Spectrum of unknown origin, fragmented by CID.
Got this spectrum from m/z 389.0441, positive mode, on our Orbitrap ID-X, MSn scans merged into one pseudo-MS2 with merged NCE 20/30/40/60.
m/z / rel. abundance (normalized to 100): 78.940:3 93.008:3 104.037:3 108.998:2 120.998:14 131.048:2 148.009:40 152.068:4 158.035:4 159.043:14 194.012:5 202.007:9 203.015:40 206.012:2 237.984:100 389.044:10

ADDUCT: [M+H]+
FORMULA: C15H12ClF3N4OS
SMILES: O=C(Nc1cnc(-c2ccc(Cl)s2)nc1)N1CC2CC2(C(F)(F)F)C1
